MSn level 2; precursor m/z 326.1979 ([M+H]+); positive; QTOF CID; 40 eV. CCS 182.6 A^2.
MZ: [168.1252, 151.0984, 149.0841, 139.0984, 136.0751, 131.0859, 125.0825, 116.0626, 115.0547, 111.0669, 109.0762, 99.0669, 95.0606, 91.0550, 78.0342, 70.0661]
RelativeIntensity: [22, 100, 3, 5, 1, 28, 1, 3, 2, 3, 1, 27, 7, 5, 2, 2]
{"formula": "C18H23N5O", "rdbe": "10", "smiles": "Nc1nc(C2CCCN2C(=O)Cc2cccc(C3CC3)c2)nn1C"}
